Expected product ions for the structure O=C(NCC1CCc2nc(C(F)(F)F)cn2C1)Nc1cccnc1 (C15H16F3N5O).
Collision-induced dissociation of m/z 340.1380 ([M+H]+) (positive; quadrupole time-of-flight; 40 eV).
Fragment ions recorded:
95.061=22
121.040=94 C6H5N2O+
163.067=11 C9H8FN2+
171.074=4
178.099=9 C9H12N3O+
183.073=24 C9H9F2N2+
196.088=4
200.100=7 C9H12F2N3+
203.080=17 C9H10F3N2+
203.093=7
220.106=5 C9H13F3N3+
226.079=43 C10H10F2N3O+
246.086=100 C10H11F3N3O+
280.120=66 C15H14N5O+
300.126=25 C15H15FN5O+
320.132=7 C15H16F2N5O+
CCS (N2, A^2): 170.7
